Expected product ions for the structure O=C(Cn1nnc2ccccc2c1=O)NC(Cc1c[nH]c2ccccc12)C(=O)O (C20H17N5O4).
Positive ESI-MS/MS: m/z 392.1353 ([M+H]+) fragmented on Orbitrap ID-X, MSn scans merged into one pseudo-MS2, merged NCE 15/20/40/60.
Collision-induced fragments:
M/Z;Abund;Ion
146.060;100;
118.065;78;C8H8N+
188.070;75;C11H10NO2+
234.091;74;
177.066;70;
130.065;60;C9H8N+
220.076;60;
144.081;54;C10H10N+
